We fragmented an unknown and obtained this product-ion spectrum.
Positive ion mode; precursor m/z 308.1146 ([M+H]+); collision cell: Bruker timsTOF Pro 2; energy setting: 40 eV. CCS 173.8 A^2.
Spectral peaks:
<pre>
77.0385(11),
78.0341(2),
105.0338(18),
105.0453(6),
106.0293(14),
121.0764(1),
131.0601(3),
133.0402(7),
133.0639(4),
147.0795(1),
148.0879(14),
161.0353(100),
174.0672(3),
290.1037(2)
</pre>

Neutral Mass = 307.1069
Precursor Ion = C16H14N5O2+
Fragments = 161.0353 C8H5N2O2+; 148.0879 C8H10N3+; 77.0385 C6H5+
Diagnostic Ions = 77.0385 = phenyl
Formula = C16H13N5O2
Rdbe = 13
Groups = amide; benzene ring; furan; pyrazole
Smiles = Cn1ncc2c(NC(=O)c3cc(-c4ccco4)[nH]n3)cccc21
Name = 5-(furan-2-yl)-N-(1-methyl-1H-indazol-4-yl)-1H-pyrazole-3-carboxamide
